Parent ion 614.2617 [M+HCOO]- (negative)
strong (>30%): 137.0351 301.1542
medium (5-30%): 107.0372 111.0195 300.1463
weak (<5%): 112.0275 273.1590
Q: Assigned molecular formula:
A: C32H35N5O5
Q: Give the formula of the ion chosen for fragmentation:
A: C33H36N5O7-
Q: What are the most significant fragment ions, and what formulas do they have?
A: 137.0351 C6H5N2O2-
Q: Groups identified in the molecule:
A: amide, methoxy, nitro, urea, benzene ring, indole
Q: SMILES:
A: COc1ccc(C2(CNC(=O)C(Cc3c[nH]c4ccccc34)NC(=O)Nc3ccc([N+](=O)[O-])cc3)CCCCC2)cc1
Q: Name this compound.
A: ML-18
Q: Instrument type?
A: Orbitrap ID-X
Q: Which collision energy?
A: NCE 60
